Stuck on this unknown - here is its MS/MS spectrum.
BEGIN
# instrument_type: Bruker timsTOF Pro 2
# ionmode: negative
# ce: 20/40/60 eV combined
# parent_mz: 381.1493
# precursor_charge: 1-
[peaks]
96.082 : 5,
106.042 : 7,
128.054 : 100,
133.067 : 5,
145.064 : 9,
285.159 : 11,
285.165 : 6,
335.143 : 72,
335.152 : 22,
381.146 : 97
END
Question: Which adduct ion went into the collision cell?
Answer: [M+HCOO]-
Question: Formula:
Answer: C17H24N2O3S
Question: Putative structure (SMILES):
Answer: CN(C(=O)NCC1CCOc2ccccc21)C1CCS(=O)CC1
